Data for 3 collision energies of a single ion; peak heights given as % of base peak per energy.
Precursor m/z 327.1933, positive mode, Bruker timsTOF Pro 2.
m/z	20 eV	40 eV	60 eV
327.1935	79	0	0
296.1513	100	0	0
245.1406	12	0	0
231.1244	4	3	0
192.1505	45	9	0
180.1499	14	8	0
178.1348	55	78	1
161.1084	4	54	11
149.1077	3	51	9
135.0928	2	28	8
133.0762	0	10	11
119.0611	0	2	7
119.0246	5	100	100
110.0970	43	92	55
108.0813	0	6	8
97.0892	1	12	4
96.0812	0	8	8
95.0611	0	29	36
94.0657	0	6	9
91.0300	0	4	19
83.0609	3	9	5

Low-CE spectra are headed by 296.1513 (C16H18N5O+); high-CE spectra are headed by 119.0246 (C6H3N2O+).
Adduct	[M+H]+
Formula	C17H22N6O
Smiles	CN1CCCC(CNC(=O)c2c[nH]c(C#N)c2)C1c1ccnn1C
